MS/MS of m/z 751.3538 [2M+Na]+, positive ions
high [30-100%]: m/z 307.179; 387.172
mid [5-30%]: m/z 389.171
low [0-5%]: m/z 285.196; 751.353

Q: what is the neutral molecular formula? C19H28N2O3S
Q: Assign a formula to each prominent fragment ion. 307.179 C18H24N2NaO+, 285.196 C18H25N2O+
Write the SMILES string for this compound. c1cccc(C2CCN(C(=O)NCC3(S(C)(=O)=O)CCCCC3)C2)c1
Instrument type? Bruker timsTOF Pro 2
CE: stepped 20/40/60 eV
Collision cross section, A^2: 274.2
